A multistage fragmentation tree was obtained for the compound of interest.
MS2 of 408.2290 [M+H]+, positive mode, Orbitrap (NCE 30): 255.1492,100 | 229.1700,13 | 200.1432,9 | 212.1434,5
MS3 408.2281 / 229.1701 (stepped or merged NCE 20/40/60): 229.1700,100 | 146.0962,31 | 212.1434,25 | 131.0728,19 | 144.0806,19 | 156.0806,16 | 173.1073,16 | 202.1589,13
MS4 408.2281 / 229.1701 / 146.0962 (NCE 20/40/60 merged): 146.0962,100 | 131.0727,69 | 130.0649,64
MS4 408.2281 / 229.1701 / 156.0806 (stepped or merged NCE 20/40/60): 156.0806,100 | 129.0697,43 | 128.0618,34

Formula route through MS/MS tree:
C24H30N3O3+, minus C9H9NO3 gives C15H21N2+, minus C4H11N gives C11H10N+
FORMULA: C24H29N3O3
SMILES: COc1ccc(OC)c(NC(=O)N2CCc3cn(CC(C)C)c4cccc(c34)C2)c1
